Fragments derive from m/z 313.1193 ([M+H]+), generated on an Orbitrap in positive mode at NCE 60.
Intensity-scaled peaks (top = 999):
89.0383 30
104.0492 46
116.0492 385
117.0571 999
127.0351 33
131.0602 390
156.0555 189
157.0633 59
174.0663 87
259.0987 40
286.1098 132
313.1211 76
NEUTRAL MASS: 312.1123
PRECURSOR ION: C18H13N6+
FRAGMENTS: 117.0571 C8H7N+; 116.0492 C8H6N+
FORMULA: C18H12N6
RDBE: 16
GROUPS: benzene ring, pyridine, indole, pyrimidine
NAME: 2-(1H-indol-3-yl)-7-(pyridin-3-yl)[1,2,4]triazolo[1,5-a]pyrimidine
SMILES: c1cncc(-c2ccnc3nc(-c4c[nH]c5ccccc45)nn23)c1
